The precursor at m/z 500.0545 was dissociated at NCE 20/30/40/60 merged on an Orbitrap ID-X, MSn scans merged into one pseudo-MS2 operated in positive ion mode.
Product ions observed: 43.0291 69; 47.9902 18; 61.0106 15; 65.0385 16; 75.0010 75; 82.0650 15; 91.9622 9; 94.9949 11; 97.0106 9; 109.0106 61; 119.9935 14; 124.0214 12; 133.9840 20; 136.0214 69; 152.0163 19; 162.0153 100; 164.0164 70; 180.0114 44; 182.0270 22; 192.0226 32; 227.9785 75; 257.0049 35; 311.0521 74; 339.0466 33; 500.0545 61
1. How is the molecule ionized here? [M+H]+
2. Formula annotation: C18H21N5O4S4
3. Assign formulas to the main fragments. 311.0521 C13H15N2O3S2+, 227.9785 C8H6NO3S2+, 162.0153 C4H8N3S2+
4. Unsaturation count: 11
5. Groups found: amide; sulfonamide; thioether; benzene ring; piperidine; thiazole
6. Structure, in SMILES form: CCSc1nnc(NC(=O)C2CCN(S(=O)(=O)c3ccc4c(c3)sc(=O)n4C)CC2)s1
